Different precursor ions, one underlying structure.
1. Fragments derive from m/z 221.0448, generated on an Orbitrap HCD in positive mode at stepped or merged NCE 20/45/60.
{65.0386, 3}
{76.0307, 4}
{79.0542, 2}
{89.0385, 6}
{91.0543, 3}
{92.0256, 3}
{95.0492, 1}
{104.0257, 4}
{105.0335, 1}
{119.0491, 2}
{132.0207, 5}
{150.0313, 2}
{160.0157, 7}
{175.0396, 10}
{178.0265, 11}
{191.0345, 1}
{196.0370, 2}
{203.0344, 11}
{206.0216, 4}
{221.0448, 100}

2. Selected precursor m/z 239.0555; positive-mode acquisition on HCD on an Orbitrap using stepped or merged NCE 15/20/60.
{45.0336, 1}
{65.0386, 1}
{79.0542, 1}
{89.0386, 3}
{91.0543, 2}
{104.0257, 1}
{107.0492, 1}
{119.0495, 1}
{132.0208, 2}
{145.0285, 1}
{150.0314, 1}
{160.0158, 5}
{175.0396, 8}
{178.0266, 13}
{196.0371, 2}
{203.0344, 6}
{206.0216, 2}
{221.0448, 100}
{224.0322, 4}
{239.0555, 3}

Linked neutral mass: 238.0481 from 221.0448 as [M+H-H2O]+; 238.0482 from 239.0555 as [M+H]+
- Identify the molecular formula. C11H10O6
- MS2 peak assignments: from the [M+H-H2O]+ precursor, 203.0344 C11H7O4+; 178.0265 C9H6O4+; 175.0396 C10H7O3+; 160.0157 C9H4O3+; 89.0385 C7H5+
- Molecular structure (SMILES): COc1cc2c(c(O)c1C(=O)O)C(=O)OCC2
